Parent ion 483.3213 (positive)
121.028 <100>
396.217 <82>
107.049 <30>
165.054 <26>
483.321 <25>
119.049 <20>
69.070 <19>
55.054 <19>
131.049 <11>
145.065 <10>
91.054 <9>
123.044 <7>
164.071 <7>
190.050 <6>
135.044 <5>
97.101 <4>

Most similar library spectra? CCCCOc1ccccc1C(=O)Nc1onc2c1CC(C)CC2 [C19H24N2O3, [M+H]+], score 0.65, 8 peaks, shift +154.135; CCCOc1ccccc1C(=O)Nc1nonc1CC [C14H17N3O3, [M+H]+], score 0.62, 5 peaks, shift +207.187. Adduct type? [M]+. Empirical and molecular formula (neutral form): C29H43N2O4+. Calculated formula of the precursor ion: C29H43N2O4+. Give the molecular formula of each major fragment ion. 396.217 C24H30NO4+, 121.028 C7H5O2+, 119.049 C8H7O+, 107.049 C7H7O+, 69.070 C5H9+. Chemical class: Benzenoids > Benzene and substituted derivatives > Anilides. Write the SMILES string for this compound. CCCCCCCCOc1ccccc1C(=O)Nc1ccc(C(=O)OCC[N+](C)(CC)CC)cc1. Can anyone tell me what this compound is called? Otilonium. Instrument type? Orbitrap ID-X. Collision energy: NCE 20/30/60 merged.
